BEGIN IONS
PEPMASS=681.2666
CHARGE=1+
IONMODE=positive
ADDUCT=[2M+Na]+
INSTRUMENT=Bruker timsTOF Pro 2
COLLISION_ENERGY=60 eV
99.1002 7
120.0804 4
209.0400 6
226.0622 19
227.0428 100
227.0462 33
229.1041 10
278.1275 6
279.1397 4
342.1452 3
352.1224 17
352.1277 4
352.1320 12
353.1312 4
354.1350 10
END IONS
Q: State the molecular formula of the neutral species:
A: C17H19N3O4
Q: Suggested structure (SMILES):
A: O=C(Cn1cnc2ccccc2c1=O)NC1(C(=O)O)CCCCC1
